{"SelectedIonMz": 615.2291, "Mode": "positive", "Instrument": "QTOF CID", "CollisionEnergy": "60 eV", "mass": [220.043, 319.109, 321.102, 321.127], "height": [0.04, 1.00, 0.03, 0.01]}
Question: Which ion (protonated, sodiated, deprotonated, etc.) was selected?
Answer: [2M+Na]+
Question: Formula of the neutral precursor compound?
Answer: C14H20N2O3S
Question: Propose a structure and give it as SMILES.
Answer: Cc1cccc(S(=O)(=O)NC(C)C(=O)N2CCCC2)c1
